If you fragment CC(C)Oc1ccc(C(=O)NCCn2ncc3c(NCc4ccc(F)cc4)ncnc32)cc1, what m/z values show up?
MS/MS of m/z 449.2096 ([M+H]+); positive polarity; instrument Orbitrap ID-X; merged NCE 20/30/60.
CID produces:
449.2097 ... 0.570,
244.0995 ... 0.522,
224.0934 ... 0.035,
206.1177 ... 0.228,
164.0706 ... 0.313,
163.0754 ... 0.669,
121.0283 ... 0.723,
109.0448 ... 1.000
